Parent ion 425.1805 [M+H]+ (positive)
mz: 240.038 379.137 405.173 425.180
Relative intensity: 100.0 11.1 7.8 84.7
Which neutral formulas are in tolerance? C11H25F4N8O3P (+2.1 ppm), C20H23F3N4O3 (+2.4 ppm), C13H26F2N10S2 (-4.5 ppm), C16H30FN4O4PS (+5.4 ppm); 170 CHNOPSFCl formulas within 10 ppm
Formula: C20H23F3N4O3
Which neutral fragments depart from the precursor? FH (hydrogen fluoride) to 405.173, C2H6O (ethanol) to 379.137
Chemical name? ethyl 3-{1-[1-(pyridin-2-yl)-5-(trifluoromethyl)-1H-pyrazole-4-carbonyl]piperidin-3-yl}propanoate
Canonical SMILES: CCOC(=O)CCC1CCCN(C(=O)c2cnn(-c3ccccn3)c2C(F)(F)F)C1
Instrument: Bruker timsTOF Pro 2
CE: 20 eV
CCS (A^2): 195.7
